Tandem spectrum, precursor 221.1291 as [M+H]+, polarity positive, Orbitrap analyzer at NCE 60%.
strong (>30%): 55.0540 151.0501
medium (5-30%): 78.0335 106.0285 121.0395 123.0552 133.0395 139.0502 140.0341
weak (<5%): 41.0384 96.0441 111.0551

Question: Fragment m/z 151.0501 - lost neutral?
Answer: C5H10
Question: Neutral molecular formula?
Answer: C12H16N2O2
Question: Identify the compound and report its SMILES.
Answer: C1CCCCN(c2ccc(C(=O)O)cn2)C1
Question: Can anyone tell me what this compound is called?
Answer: 6-(azepan-1-yl)pyridine-3-carboxylic acid
